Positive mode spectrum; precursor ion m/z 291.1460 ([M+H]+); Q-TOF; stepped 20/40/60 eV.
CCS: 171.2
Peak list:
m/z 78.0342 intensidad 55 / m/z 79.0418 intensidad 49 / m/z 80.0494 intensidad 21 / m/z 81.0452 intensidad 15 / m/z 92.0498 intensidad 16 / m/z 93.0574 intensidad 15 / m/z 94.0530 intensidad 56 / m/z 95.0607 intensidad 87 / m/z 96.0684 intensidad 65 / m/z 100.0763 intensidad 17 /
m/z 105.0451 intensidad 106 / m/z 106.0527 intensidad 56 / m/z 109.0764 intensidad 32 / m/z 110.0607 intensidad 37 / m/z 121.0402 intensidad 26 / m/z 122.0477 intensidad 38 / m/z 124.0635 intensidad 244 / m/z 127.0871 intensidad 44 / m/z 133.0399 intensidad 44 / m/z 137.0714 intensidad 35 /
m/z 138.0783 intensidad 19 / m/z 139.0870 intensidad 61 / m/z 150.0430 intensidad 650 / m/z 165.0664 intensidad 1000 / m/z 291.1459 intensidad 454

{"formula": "C14H18N4O3", "smiles": "CCc1onc(C)c1NC(=O)Nc1cc(C)cnc1OC"}
